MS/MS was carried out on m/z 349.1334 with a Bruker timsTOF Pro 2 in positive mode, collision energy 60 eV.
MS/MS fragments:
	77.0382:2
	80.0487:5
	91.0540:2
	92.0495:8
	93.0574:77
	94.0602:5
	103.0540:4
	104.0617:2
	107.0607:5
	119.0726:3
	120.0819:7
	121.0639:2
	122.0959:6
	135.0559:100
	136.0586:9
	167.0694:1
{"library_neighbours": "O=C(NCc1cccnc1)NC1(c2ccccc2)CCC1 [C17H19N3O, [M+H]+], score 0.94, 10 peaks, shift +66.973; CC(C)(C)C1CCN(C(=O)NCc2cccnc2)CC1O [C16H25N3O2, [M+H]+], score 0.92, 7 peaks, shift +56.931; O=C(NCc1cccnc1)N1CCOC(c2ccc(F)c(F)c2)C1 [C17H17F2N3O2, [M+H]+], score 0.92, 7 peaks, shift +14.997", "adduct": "[M+H]+", "neutral_mass": "348.1256", "formula": "C16H20N4O3S", "fragments": "135.0559 C7H7N2O+, 107.0607 C6H7N2+, 103.0540 C8H7+, 93.0574 C6H7N+, 92.0495 C6H6N+, 80.0487 C5H6N+", "diagnostic_ions": "77.0382 = phenyl", "smiles": "CC(c1ccc(S(N)(=O)=O)cc1)N(C)C(=O)NCc1cccnc1"}
